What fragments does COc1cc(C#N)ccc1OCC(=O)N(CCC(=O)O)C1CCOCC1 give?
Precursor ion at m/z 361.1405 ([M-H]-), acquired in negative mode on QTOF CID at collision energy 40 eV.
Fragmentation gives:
strong (>30%): 133.0171 [C7H3NO2-] 148.0406 [C8H6NO2-]
medium (5-30%): 105.0227 [C6H3NO-]
